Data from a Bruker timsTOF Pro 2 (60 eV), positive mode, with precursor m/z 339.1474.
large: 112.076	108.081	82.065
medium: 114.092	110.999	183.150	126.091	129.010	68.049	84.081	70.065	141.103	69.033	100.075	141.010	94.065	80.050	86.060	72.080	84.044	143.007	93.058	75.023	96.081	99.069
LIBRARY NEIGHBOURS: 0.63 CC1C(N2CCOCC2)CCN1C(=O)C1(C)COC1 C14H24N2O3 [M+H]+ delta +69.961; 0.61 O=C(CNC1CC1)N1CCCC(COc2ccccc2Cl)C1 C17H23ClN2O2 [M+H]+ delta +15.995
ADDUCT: [M+H]+
NEUTRAL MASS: 338.1397
FORMULA: C17H23ClN2O3
PRECURSOR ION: C17H24ClN2O3+
FRAGMENTS: 183.150 C10H19N2O+, 129.010 C6H6ClO+, 126.091 C7H12NO+, 114.092 C6H12NO+, 112.076 C6H10NO+, 110.999 C6H4Cl+, 108.081 C7H10N+, 82.065 C5H8N+
SMILES: CN1CCOC2CN(C(=O)C(C)(C)Oc3ccc(Cl)cc3)CC21
NAME: 1-[(4aS,7aR)-4-methyl-octahydropyrrolo[3,4-b][1,4]oxazin-6-yl]-2-(4-chlorophenoxy)-2-methylpropan-1-one
